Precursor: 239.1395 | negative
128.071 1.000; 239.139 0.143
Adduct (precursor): [M-H]-. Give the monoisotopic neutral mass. 240.1474. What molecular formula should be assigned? C12H20N2O3. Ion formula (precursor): C12H19N2O3-. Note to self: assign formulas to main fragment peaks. 128.071 C6H10NO2-. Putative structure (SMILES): O=C(O)C1CCCN(C(=O)NC2CCCC2)C1. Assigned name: 1-(cyclopentylcarbamoyl)piperidine-3-carboxylic acid. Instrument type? Orbitrap ID-X. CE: 15% (normalized).
